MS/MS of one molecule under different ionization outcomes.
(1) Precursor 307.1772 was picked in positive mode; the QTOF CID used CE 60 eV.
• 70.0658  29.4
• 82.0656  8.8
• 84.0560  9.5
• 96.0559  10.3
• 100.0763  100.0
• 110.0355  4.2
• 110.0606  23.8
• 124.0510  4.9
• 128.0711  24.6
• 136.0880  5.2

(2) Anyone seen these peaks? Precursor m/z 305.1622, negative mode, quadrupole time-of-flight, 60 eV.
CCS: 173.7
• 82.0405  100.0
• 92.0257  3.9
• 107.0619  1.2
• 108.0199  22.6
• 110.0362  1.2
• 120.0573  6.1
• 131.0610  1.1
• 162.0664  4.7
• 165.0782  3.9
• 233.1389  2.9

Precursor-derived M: 306.1699 from 307.1772 as [M+H]+; 306.1695 from 305.1622 as [M-H]-.
1. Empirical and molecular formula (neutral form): C15H22N4O3
2. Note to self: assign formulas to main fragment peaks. from the [M+H]+ precursor, 128.0711 C6H10NO2+; 110.0606 C6H8NO+; 100.0763 C5H10NO+; 96.0559 C4H6N3+; 70.0658 C4H8N+
3. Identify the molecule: 1-{[(1-cyclopentyl-1H-pyrazol-5-yl)carbamoyl]methyl}pyrrolidine-2-carboxylic acid
4. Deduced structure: O=C(CN1CCCC1C(=O)O)Nc1ccnn1C1CCCC1
